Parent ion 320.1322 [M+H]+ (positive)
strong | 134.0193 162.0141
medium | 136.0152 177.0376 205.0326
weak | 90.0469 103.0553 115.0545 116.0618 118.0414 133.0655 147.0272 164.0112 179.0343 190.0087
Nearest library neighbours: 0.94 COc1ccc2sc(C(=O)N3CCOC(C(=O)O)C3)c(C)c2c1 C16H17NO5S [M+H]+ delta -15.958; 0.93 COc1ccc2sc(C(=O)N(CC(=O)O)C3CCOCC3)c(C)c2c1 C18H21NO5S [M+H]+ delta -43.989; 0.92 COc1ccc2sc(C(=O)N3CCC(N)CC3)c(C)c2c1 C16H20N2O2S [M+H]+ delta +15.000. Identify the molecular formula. C17H21NO3S. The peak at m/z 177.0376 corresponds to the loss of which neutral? C7H13NO2. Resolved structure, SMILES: COCC1CCN(C(=O)c2sc3ccc(OC)cc3c2C)C1. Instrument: Bruker timsTOF Pro 2. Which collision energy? 60 eV. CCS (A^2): 175.2.
